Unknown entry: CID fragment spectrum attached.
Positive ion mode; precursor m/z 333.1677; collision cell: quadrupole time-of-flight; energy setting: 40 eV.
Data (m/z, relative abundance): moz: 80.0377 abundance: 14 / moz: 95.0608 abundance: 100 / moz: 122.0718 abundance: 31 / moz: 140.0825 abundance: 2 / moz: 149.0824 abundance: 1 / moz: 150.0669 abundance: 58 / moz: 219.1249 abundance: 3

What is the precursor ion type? [M+H]+
Neutral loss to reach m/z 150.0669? C8H13N3O2
Write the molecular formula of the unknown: C15H20N6O3
Sum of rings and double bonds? 9
Can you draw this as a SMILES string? CN(C)c1cnc(C(=O)NC2COCC2Oc2cnn(C)c2)cn1
